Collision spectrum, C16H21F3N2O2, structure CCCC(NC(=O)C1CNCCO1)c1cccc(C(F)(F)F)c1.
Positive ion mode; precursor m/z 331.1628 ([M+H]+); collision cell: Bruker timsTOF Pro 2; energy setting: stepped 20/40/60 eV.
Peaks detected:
m/z 159.0424, Int. 100 "C8H6F3+"; m/z 131.0821, Int. 29 "C5H11N2O2+"; m/z 86.0602, Int. 23 "C4H8NO+"; m/z 331.1631, Int. 22 "C16H22F3N2O2+"; m/z 109.0452, Int. 13 "C7H6F+"; m/z 201.0893, Int. 10 "C11H12F3+"
CCS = 182.2
